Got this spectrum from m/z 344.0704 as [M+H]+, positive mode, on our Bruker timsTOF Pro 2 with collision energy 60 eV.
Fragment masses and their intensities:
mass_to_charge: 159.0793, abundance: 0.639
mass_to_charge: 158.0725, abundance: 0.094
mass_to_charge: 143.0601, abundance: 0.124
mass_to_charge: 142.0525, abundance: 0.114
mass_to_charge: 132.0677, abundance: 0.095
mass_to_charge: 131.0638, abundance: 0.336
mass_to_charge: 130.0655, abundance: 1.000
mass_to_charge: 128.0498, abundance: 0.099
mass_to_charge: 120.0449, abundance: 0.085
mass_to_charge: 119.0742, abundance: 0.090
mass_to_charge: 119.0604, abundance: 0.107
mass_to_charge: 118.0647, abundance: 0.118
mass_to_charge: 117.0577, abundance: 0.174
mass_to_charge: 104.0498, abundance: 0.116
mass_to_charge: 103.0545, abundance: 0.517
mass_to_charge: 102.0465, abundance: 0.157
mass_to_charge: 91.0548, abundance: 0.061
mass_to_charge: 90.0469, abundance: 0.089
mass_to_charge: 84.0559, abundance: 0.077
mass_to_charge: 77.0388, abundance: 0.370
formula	C16H13N3O4S
smiles	c1cc(C(=O)O)ccc1S(=O)(=O)Nc1cc(-c2ccccc2)n[nH]1
